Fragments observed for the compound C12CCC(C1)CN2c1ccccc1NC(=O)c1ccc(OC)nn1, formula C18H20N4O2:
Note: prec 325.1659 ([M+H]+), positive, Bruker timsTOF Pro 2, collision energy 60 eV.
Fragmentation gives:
m/z 77.038,23 79.054,60 81.070,70 109.040,29 111.055,23 119.061,92 135.056,21 147.056,43 155.061,18 156.069,100 168.068,17 227.093,30.
CCS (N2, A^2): 176.3
